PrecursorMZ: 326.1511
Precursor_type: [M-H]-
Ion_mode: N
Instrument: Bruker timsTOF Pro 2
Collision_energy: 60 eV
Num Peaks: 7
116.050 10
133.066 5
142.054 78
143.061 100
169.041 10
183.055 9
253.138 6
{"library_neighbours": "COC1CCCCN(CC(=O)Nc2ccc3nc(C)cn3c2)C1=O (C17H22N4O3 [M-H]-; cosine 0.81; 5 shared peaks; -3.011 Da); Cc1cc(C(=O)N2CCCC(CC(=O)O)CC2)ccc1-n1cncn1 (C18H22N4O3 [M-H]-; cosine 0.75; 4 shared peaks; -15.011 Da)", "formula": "C18H21N3O3", "groups": "carboxylic acid, amide, benzene ring, piperidine, pyrazole", "smiles": "O=C(O)CCC1CCCN(C(=O)c2ccc(-n3cccn3)cc2)C1", "name": "3-{1-[4-(1H-pyrazol-1-yl)benzoyl]piperidin-3-yl}propanoic acid"}
